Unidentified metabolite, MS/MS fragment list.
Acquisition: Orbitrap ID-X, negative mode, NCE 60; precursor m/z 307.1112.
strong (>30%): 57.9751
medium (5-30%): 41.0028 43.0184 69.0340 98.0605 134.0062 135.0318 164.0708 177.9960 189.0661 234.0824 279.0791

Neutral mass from [M-H]-: 307.1112 + 1.0073 = 308.1185 Da.
With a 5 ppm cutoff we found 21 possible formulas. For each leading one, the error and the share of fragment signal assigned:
C9H21N6O2PS +0.1 ppm, 93%
C10H21ClN6OS -0.4 ppm, 93%
C8H17FN8O2S +1.8 ppm, 93%
C15H20N2O3S -3.2 ppm, 100%
C13H19F3N2OS +4.7 ppm, 73%
C15H20N2O3S accounts for the largest share of fragment intensity and is selected (-3.2 ppm, RDBE 7).
Proposed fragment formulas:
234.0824 C12H14N2OS-, loss of C3H5O2
177.9960 C8H4NO2S-, loss of C7H15NO
164.0708 C9H10NO2-, loss of C6H9NOS
135.0318 C7H5NO2-, loss of C8H14NOS
134.0062 C7H4NS-, loss of C8H15NO3
98.0605 C5H8NO-, loss of C10H11NO2S
69.0340 C4H5O-, loss of C11H14N2O2S
57.9751 CNS-, loss of C14H19NO3
41.0028 C2HO-, loss of C13H18N2O2S
Identification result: ethyl 4-[(4-hydroxypiperidine-1-carbothioyl)amino]benzoate (C15H20N2O3S) with SMILES CCOC(=O)c1ccc(NC(=S)N2CCC(O)CC2)cc1.
